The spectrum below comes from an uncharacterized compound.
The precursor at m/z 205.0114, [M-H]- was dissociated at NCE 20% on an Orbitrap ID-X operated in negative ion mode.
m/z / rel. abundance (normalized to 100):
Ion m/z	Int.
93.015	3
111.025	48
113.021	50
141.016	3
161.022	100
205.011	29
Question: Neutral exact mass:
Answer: 206.0191
Question: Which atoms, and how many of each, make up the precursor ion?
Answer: C8H4F3O3-
Question: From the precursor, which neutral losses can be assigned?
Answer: CO2 (carbon dioxide) to 161.022
Question: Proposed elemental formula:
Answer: C8H5F3O3
Question: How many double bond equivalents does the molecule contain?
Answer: 5
Question: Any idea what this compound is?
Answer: 3-(difluoromethoxy)-5-fluorobenzoic acid
Question: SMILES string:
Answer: O=C(O)c1cc(F)cc(OC(F)F)c1
